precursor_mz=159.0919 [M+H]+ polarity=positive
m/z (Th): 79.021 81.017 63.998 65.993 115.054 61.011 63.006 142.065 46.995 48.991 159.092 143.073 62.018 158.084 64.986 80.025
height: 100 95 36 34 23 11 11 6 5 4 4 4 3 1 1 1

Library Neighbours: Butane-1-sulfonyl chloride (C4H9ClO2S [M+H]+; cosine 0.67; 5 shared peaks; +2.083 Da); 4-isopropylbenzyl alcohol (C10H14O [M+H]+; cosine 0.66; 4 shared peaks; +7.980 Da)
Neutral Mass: 158.0844
Candidate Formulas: C10H10N2 (+1.4 ppm)
Formula: C10H10N2
Instrument: Orbitrap ID-X
Collision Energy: NCE 45
